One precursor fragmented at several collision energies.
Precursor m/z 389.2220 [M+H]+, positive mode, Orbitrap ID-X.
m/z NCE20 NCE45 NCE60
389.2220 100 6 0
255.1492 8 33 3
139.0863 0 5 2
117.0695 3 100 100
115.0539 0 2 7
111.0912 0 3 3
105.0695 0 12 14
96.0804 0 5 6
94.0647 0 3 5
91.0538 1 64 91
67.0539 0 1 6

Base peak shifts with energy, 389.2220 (C25H29N2O2+) first, then 117.0695 (C9H9+) at the top of the ramp.
- Peak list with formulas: 255.1492 C16H19N2O+; 117.0695 C9H9+; 105.0695 C8H9+; 91.0538 C7H7+
- Deduce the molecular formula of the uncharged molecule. C25H28N2O2
- Give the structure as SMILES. c1ccc(CC2COC(C3(C4=NC(Cc5ccccc5)CO4)CCCC3)=N2)cc1
